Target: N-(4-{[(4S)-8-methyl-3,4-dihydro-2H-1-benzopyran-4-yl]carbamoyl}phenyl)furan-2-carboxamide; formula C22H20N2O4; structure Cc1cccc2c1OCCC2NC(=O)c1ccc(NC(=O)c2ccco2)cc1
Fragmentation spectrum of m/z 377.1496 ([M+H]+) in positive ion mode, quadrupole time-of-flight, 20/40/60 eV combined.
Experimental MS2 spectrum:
#1 91.0551   12
#2 95.0135   5
#3 117.0707   7
#4 119.0864   35
#5 147.0814   100
#6 188.0711   4
#7 214.0503   3
#8 231.0769   20
